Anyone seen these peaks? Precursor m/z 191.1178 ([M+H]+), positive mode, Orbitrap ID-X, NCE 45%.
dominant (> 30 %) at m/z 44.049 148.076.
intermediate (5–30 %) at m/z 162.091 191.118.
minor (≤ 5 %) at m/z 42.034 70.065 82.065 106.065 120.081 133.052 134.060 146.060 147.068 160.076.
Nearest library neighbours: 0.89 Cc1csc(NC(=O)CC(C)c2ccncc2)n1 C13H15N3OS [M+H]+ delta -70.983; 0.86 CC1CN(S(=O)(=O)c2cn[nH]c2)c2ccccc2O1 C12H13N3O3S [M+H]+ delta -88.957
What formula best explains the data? C11H14N2O
What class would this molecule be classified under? Lupin alkaloids / Cytisine and derivatives
Which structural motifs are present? secondary amine, pyridine, piperidine
Any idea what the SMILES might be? O=c1cccc2n1CC1CNCC2C1
Q: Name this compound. Cytisine
Top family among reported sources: Fabaceae
